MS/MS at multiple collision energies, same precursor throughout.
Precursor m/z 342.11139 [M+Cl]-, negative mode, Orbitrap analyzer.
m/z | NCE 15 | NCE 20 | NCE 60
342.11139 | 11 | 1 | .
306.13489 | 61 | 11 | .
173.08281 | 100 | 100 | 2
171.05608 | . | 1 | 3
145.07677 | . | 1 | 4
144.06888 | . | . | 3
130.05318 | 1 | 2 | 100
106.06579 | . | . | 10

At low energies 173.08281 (C9H9N4-) dominates the spectrum; 130.05318 (C8H6N2-) does so at high energies.
Fragments	306.13489 C17H16N5O-; 173.08281 C9H9N4-; 130.05318 C8H6N2-; 106.06579 C7H8N-
Formula	C17H17N5O
Smiles	C(=O)(Nc1ccc(-n2cc(C)nn2)cc1)Nc1ccccc1C
Name	DDX3-IN-1
